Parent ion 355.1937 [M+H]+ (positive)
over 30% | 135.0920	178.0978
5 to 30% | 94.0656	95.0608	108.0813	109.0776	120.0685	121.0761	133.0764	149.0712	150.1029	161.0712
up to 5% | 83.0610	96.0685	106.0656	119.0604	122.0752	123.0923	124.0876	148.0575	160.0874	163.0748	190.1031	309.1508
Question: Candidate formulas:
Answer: C20H23FN4O (+2.4 ppm), C13H31N4O3PS (+2.8 ppm), C19H31ClN2S (-9.1 ppm), C10H27ClN10S (+9.8 ppm); 46 CHNOPSFCl formulas within 10 ppm
Question: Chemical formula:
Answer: C20H23FN4O
Question: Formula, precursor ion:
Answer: C20H24FN4O+
Question: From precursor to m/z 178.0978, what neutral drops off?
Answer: C11H12FN
Question: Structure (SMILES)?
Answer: C1CCC12CN(C(=O)C1CNCC1c1cn(C)cn1)c1cccc(F)c12
Question: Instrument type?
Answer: Bruker timsTOF Pro 2
Question: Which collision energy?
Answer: 40 eV
Question: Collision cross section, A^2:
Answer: 189.0
